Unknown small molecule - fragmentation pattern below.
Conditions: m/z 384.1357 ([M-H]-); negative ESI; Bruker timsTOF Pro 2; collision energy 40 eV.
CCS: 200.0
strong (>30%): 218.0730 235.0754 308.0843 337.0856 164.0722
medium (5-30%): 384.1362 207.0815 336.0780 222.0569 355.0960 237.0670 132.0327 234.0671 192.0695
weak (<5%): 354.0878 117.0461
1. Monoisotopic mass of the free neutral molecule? 385.1426
2. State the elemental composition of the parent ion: C23H18N3O3-
3. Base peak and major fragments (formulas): 336.0780 C21H10N3O2-, 308.0843 C20H10N3O-, 222.0569 C14H8NO2-, 218.0730 C14H8N3-, 164.0722 C9H10NO2-
4. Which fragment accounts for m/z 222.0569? C14H8NO2-
5. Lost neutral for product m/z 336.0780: C2H8O
6. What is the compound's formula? C23H19N3O3
7. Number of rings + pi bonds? 16
8. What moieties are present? amide; phenol; benzene ring
9. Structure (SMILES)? CCOc1ccccc1C(=O)Nc1ccccc1-c1nc2ccccc2nc1O
